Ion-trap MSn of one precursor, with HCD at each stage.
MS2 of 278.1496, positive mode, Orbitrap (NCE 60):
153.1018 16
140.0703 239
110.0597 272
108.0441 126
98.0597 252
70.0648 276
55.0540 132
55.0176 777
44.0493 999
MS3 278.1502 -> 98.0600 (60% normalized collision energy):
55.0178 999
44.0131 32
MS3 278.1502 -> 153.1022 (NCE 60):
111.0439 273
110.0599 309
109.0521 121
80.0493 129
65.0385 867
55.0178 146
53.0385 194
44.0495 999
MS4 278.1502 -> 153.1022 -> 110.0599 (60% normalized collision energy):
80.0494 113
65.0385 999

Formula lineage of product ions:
C14H20N3O3+ -(C9H12N2O2)-> C5H8NO+
C14H20N3O3+ -(C6H7NO2)-> C8H13N2O+ -(C2H5N)-> C6H8NO+
How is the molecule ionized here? [M+H]+. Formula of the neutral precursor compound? C14H19N3O3. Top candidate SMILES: NCCOc1ccc(NC(=O)C2CCC(=O)NC2)cc1.
